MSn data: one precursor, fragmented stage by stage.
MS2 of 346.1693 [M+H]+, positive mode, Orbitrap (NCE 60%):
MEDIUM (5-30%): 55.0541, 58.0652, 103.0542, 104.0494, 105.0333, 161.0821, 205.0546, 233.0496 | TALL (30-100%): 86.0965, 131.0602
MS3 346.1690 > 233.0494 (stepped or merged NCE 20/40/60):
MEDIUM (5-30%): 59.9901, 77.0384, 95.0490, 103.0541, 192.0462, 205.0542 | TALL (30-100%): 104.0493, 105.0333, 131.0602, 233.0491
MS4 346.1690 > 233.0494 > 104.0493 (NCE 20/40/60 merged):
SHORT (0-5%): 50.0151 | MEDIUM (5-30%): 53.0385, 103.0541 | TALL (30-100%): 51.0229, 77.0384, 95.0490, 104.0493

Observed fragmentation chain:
C17H24N5OS+ -(C7H15N)-> C10H9N4OS+ -(C3H3N3OS)-> C7H6N+
Proposed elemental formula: C17H23N5OS
Report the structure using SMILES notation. CC1CCCCC1NC(=O)CSc1nnc(-c2ccccc2)n1N
